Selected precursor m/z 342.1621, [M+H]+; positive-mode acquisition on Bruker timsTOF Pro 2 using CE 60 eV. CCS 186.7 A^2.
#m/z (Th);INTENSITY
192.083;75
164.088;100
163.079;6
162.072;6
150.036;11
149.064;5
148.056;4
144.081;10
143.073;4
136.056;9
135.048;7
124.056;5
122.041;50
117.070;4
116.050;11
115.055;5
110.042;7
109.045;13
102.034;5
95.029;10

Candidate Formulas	C13H26Cl2FN5 (-0.3 ppm), C17H25FNO3P (-2.3 ppm), C19H20FN3O2 (+2.5 ppm), C11H21F6N3O2 (+3.0 ppm), C11H19N9O4 (-3.4 ppm); 45 CHNOPSFCl formulas within 10 ppm
Formula	C19H20FN3O2
Diagnostic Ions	109.045 = fluorobenzyl
Smiles	N1(c2ccc(C(=O)Nc3cccc(C(N)=O)c3C)cc2F)CCCC1
